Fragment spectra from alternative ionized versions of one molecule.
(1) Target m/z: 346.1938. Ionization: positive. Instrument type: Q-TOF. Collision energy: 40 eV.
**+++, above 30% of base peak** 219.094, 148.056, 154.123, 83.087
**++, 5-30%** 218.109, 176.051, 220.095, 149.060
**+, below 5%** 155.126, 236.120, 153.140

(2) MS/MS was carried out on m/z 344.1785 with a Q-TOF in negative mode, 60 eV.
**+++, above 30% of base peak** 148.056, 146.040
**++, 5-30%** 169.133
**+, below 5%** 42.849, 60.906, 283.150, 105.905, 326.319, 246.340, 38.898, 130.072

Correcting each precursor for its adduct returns 345.1865 from 346.1938 as [M+H]+, 345.1858 from 344.1785 as [M-H]-.
1. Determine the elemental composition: C19H24FN3O2
2. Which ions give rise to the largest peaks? from the [M+H]+ precursor, 219.094 C12H12FN2O+; 218.109 C12H13FN3+; 154.123 C9H16NO+; 148.056 C9H7FN+; 83.087 C6H11+
3. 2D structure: C(=O)(NCCNC(=O)Cc1c[nH]c2cc(F)ccc12)C1CCCCC1
